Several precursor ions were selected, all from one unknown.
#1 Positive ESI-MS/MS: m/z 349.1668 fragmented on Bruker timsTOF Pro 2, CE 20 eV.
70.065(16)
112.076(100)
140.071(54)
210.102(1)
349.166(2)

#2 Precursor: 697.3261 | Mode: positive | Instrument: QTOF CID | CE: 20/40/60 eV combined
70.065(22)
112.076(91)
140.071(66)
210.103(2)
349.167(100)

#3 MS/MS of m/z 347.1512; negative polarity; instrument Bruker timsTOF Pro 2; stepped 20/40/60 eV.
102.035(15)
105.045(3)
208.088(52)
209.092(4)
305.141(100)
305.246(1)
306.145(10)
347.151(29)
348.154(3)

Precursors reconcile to 348.1595 from 349.1668 as [M+H]+, 348.1594 from 697.3261 as [2M+H]+, 348.1585 from 347.1512 as [M-H]-.
1. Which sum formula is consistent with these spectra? C20H20N4O2
2. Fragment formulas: from the [2M+H]+ precursor, 349.167 C20H21N4O2+, 140.071 C7H10NO2+, 112.076 C6H10NO+, 70.065 C4H8N+
3. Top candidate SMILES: CC(=O)N1CCCC1C(=O)Nc1ccc(-n2ncc3ccccc32)cc1
